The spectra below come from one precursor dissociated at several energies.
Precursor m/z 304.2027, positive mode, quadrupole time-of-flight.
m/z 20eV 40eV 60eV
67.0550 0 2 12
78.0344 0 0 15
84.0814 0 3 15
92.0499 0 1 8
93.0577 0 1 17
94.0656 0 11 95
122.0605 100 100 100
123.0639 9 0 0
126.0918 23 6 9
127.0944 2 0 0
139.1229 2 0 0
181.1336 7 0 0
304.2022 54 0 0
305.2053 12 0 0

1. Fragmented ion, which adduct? [M+H]+
2. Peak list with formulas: 126.0918 C7H12NO+, 122.0605 C7H8NO+, 94.0656 C6H8N+, 93.0577 C6H7N+, 84.0814 C5H10N+, 78.0344 C5H4N+, 67.0550 C5H7+
3. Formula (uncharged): C17H25N3O2
4. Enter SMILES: COc1ccc(CN2CCCC2CN(C(C)=O)C2CC2)cn1
